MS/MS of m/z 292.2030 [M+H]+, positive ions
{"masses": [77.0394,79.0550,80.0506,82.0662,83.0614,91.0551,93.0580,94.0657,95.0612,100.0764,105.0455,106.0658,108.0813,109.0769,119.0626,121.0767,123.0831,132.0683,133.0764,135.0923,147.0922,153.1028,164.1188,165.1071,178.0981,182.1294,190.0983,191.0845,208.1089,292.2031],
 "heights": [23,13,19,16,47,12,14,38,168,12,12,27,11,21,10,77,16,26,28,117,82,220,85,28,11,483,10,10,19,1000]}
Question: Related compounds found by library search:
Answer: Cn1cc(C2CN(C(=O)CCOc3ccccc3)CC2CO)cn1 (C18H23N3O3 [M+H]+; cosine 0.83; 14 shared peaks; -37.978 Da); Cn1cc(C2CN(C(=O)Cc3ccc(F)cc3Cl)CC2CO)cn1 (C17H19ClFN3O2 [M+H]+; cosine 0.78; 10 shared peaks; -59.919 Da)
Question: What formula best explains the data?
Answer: C16H25N3O2
Question: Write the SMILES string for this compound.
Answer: C(CC(=O)N1CC(CO)C(c2cnn(C)c2)C1)C1CCC1
Question: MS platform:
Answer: Bruker timsTOF Pro 2
Question: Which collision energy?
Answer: stepped 20/40/60 eV
Question: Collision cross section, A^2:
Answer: 176.7
